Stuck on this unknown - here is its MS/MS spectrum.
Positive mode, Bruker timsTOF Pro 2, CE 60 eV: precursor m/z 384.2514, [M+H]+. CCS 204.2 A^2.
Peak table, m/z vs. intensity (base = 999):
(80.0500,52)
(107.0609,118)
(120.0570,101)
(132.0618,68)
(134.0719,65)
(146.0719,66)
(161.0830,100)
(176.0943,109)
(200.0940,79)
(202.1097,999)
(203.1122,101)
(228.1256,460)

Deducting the [M+H]+ adduct from the precursor gives 384.2514 - 1.0073 = 383.2441 Da.
There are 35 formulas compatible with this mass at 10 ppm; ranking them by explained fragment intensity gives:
C20H29N7O +2.0 ppm, 93%
C19H33N3O5 +5.5 ppm, 81%
C21H34FNO4 -8.0 ppm, 73%
C17H38FN3OS2 +0.2 ppm, 31%
C17H30FN7O2 -1.0 ppm, 31%
Selected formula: C20H29N7O (error +2.0 ppm, RDBE 10).
Can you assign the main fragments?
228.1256 C12H14N5+, loss of C8H16N2O
202.1097 C10H12N5+, loss of C10H18N2O
200.0940 C10H10N5+, loss of C10H20N2O
176.0943 C8H10N5+, loss of C12H20N2O
161.0830 C8H9N4+, loss of C12H21N3O
146.0719 C8H8N3+, loss of C12H22N4O
134.0719 C7H8N3+, loss of C13H22N4O
120.0570 C6H6N3+, loss of C14H24N4O
107.0609 C6H7N2+, loss of C14H23N5O
Product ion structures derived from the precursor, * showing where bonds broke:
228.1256 *CCN(CC*)c1ccc(-n2ccc(C)n2)nn1
176.0943 *N(*)c1ccc(-n2ccc(C)n2)nn1
161.0830 *c1ccc(-n2ccc(C)n2)nn1
Identity: N-cyclohexyl-2-{4-[6-(3-methyl-1H-pyrazol-1-yl)pyridazin-3-yl]piperazin-1-yl}acetamide, C20H29N7O, structure Cc1ccn(-c2ccc(N3CCN(CC(=O)NC4CCCCC4)CC3)nn2)n1.
